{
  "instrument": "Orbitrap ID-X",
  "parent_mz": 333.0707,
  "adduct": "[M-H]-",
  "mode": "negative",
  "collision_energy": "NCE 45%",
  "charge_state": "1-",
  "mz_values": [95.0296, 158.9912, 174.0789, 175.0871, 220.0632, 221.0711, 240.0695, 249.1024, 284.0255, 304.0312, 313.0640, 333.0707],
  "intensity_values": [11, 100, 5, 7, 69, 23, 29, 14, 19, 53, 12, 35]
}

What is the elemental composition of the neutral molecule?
C16H15FN2O3S
How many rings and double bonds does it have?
10
Proposed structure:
CCN1C(=O)Cc2cc(NS(=O)(=O)c3ccccc3F)ccc21
